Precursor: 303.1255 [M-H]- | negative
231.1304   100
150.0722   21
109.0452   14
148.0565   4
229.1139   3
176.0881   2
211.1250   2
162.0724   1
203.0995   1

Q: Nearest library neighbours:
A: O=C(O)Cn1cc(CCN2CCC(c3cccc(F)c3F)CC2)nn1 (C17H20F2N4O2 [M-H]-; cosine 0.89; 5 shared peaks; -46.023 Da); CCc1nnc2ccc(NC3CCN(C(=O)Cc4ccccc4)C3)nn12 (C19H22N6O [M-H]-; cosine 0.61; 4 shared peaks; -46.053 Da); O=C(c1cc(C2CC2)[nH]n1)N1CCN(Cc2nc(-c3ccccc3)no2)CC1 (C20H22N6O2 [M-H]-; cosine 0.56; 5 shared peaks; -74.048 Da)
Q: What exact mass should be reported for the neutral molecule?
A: 304.1336
Q: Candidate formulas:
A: C15H17FN4O2 (-2.6 ppm), C7H19ClF2N8O (-3.5 ppm), C9H22ClFN4O4 (+4.7 ppm), C10H23ClF2N4S (+9.1 ppm); 34 CHNOPSFCl formulas within 10 ppm
Q: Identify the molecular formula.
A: C15H17FN4O2
Q: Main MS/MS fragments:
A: 150.0722 C9H9FN-; 148.0565 C9H7FN-; 109.0452 C7H6F-
Q: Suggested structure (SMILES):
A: O=C(O)C(c1ccc(F)cc1)N1CCCC(n2ccnn2)C1
Q: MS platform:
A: Bruker timsTOF Pro 2
Q: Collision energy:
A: 20 eV
Q: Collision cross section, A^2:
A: 193.6
